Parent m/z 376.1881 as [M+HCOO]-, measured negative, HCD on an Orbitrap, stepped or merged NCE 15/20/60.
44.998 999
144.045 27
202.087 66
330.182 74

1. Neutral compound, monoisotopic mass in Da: 331.1896
2. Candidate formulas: C9H27FN7O3P (+0.6 ppm), C18H25N3O3 (+0.9 ppm), C14H29F3NO2P (+3.3 ppm), C17H30ClNO3 (-4.6 ppm); 14 CHNOPSFCl formulas within 5 ppm
3. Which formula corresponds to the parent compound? C18H25N3O3
4. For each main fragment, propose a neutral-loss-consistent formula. 330.182 C18H24N3O3-; 202.087 C12H12NO2-
5. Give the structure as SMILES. CCOc1ccc(C2CC2NC(=O)N2CC(=O)N(C)C(C)C2)cc1
